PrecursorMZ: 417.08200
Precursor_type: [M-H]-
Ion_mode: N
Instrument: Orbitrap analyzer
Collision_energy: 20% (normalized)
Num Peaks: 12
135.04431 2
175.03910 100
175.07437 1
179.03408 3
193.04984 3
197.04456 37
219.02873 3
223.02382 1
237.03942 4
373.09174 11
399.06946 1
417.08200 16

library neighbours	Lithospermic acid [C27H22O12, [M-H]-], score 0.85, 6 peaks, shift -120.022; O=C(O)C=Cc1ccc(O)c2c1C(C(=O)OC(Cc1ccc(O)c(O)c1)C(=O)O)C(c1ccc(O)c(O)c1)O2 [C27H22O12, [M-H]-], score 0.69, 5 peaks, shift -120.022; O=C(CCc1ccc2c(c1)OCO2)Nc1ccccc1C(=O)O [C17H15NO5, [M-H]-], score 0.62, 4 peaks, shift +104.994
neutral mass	418.0900
candidate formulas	C20H18O10 (-1.7 ppm), C16H20ClF5N2OS (-2.9 ppm), C27H15ClN2O (+4.7 ppm); 132 CHNOPSFCl formulas within 5 ppm
formula	C20H18O10
fragments	373.09174 C19H17O8-, 197.04456 C9H9O5-, 175.03910 C10H7O3-
diagnostic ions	179.03408 = caffeate
class	Phenylpropanoids and polyketides > Cinnamic acids and derivatives
np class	Shikimates and Phenylpropanoids / Phenylpropanoids (C6-C3)
smiles	O=C(O)Cc1c(C=CC(=O)OC(Cc2ccc(O)c(O)c2)C(=O)O)ccc(O)c1O
name	Salvianolic acid D
main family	Lamiaceae
